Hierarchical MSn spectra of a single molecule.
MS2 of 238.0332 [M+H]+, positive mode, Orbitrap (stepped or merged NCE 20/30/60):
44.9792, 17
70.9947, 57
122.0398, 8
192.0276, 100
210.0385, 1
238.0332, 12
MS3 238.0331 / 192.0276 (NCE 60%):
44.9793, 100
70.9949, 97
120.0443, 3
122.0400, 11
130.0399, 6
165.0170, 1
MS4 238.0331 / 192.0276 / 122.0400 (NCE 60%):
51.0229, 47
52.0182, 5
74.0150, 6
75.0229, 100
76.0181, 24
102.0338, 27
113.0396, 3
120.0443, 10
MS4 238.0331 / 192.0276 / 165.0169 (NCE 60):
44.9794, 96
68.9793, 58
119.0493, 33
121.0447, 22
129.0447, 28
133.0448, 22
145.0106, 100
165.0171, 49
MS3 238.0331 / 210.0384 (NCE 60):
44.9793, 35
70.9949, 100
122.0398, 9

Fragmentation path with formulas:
C11H9FNO2S+, minus CH2O2 gives C10H7FNS+, minus CHN gives C9H6FS+
C11H9FNO2S+, minus CO gives C10H9FNOS+
1. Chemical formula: C11H8FNO2S
2. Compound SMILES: O=C(O)Cc1csc(-c2ccccc2F)n1
